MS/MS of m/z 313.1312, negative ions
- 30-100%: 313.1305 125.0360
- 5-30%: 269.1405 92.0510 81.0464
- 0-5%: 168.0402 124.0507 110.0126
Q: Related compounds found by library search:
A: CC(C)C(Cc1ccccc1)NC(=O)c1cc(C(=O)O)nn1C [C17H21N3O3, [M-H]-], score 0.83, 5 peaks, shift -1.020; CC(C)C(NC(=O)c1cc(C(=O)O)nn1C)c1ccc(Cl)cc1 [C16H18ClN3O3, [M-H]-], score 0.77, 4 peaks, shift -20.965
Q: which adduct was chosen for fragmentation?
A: [M-H]-
Q: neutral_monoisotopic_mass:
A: 314.1379
Q: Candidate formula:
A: C16H18N4O3
Q: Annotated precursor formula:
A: C16H17N4O3-
Q: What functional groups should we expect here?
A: carboxylic acid; amide; aniline nitrogen; benzene ring; pyrazole
Q: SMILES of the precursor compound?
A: Cn1nc(C(=O)O)cc1C(=O)NC1CC(Nc2ccccc2)C1
Q: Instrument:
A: Bruker timsTOF Pro 2
Q: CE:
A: 20/40/60 eV combined
Q: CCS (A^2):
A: 181.6
